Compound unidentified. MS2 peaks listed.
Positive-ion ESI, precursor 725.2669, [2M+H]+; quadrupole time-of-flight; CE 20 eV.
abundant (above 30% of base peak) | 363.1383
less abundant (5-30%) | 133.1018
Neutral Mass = 362.1300
Precursor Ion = C36H45N4O8S2+
Formula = C18H22N2O4S
Smiles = CC(C)c1ccc(CN(C(=O)c2coc(S(N)(=O)=O)c2)C2CC2)cc1
